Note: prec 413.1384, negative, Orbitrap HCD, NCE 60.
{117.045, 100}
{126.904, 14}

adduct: [M+HCOO]-
formula: C20H21ClN4O
fragments: 117.045 C7H5N2-
smiles: Cc1ccc(Cl)cc1N1CCC(CNC(=O)c2c[nH]c3ncccc23)C1
